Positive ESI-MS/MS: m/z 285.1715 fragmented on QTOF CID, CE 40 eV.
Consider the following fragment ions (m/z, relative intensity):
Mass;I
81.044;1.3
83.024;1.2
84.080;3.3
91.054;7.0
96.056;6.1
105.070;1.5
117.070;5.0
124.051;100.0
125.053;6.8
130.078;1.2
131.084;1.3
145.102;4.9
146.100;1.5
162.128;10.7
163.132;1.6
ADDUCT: [M+H]+
NEUTRAL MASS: 284.1637
PRECURSOR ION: C16H21N4O+
FRAGMENTS: 162.128 C11H16N+; 124.051 C5H6N3O+; 117.070 C9H9+; 96.056 C4H6N3+; 91.054 C7H7+
DIAGNOSTIC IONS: 91.054 = benzyl/tropylium, 84.080 = tetrahydropyridinium (piperidine type)
FORMULA: C16H20N4O
RDBE: 9
GROUPS: urea, benzene ring, piperidine, pyrazole
SMILES: Cn1nccc1NC(=O)N1CCC(c2ccccc2)CC1
